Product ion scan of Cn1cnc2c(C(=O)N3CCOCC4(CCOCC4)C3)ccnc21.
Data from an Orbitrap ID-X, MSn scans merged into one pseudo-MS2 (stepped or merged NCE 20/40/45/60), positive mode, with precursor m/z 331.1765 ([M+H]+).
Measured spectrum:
# major [> 30 %]
150.066 / 178.061 / 331.177
# moderate [5–30 %]
64.018 / 78.034 / 91.029 / 105.045 / 132.056 / 159.066 / 203.093
# minor [≤ 5 %]
45.034 / 51.023 / 81.045 / 160.050
